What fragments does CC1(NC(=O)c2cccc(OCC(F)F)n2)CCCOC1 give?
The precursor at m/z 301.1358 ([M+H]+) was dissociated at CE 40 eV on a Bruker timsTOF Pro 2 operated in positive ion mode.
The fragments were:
81.070 -> 3 [C6H9+], 93.021 -> 5 [C5H3NO+], 94.030 -> 8, 99.081 -> 14 [C6H11O+], 158.041 -> 100 [C7H6F2NO+], 165.046 -> 4 [C8H6FN2O+], 176.052 -> 12, 185.051 -> 6, 186.037 -> 20 [C8H6F2NO2+], 203.063 -> 3 [C8H9F2N2O2+], 204.047 -> 2
